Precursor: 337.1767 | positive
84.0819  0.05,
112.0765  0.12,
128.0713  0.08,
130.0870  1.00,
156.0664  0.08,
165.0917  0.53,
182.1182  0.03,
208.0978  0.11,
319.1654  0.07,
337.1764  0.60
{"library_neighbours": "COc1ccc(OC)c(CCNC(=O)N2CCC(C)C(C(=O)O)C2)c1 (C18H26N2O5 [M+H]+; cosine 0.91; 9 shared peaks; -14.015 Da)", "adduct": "[M+H]+", "formula": "C17H24N2O5", "fragments": "208.0978 C11H14NO3+; 165.0917 C10H13O2+; 130.0870 C6H12NO2+; 128.0713 C6H10NO2+; 112.0765 C6H10NO+", "diagnostic_ions": "84.0819 = tetrahydropyridinium (piperidine type)", "rdbe": "7", "name": "1-{[2-(2,4-dimethoxyphenyl)ethyl]carbamoyl}piperidine-3-carboxylic acid", "smiles": "COc1ccc(CCNC(=O)N2CCCC(C(=O)O)C2)c(OC)c1", "instrument": "Bruker timsTOF Pro 2", "collision_energy": "20 eV", "ccs": "170.3"}
